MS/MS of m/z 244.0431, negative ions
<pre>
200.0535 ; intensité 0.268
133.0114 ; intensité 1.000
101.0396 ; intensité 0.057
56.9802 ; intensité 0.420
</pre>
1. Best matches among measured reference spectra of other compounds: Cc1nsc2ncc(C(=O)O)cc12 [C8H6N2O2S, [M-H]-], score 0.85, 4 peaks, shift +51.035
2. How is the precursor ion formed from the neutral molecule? [M-H]-
3. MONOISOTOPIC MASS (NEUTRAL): 245.0510
4. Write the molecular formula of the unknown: C13H11NO2S
5. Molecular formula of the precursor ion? C13H10NO2S-
6. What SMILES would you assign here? O=C(O)c1sc(C2CC2)nc1-c1ccccc1
7. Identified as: 2-cyclopropyl-4-phenyl-1,3-thiazole-5-carboxylic acid
8. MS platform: Orbitrap ID-X, MSn scans merged into one pseudo-MS2
9. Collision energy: NCE 15/20/40/60 merged
